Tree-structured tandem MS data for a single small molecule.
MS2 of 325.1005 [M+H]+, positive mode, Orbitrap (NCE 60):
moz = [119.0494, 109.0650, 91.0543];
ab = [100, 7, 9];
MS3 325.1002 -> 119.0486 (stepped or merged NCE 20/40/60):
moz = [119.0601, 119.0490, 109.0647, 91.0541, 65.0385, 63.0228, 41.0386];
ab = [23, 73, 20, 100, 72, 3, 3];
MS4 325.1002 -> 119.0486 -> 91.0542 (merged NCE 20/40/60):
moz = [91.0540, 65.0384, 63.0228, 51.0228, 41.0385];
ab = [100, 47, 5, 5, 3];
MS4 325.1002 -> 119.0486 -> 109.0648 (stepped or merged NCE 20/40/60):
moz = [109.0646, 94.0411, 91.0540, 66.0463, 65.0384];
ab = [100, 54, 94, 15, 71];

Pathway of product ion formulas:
C18H17N2O2S+ -(C10H10N2OS)-> C8H7O+ -(CO)-> C7H7+
Question: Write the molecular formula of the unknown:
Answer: C18H16N2O2S
Question: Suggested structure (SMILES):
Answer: Cc1ccc(C(=O)Nc2nc(COc3ccccc3)cs2)cc1
